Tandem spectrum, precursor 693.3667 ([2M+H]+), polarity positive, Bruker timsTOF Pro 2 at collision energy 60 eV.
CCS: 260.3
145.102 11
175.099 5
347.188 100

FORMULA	C21H22N4O
SMILES	c1(C2(C(=O)Nc3cccc(-c4n[nH]c(C)n4)c3)CCCC2)ccccc1
